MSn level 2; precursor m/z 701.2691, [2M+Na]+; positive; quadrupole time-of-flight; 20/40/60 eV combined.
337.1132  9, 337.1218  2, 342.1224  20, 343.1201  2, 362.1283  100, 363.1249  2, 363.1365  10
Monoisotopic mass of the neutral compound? 339.1394
From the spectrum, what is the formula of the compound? C16H19F2N3O3
Formula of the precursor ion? C32H38F4N6NaO6+
